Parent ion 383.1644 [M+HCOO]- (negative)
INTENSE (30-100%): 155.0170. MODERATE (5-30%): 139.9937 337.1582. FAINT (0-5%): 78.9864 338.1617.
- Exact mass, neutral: 338.1664
- what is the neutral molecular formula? C17H26N2O3S
- Fragment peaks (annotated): 337.1582 C17H25N2O3S-, 155.0170 C7H7O2S-, 139.9937 C6H4O2S-
- Translate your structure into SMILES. CCC1CCCCN1CCNC(=O)c1ccc(S(C)(=O)=O)cc1
- Which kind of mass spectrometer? Bruker timsTOF Pro 2
- Which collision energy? 40 eV
- CCS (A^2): 199.1
